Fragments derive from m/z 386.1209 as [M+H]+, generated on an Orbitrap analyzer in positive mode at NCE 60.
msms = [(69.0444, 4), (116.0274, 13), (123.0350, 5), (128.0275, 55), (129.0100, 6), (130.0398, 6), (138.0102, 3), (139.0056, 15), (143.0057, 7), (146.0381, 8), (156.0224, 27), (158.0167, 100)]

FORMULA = C16H21ClFN5OS
PRECURSOR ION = C16H22ClFN5OS+
FRAGMENTS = 158.0167 C7H6ClFN+; 156.0224 C5H6N3OS+; 143.0057 C7H5ClF+; 138.0102 C7H5ClN+; 116.0274 C3H6N3S+
SMILES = Cc1nnc(SCC(=O)NC(C)(C)C)n1NCc1c(F)cccc1Cl
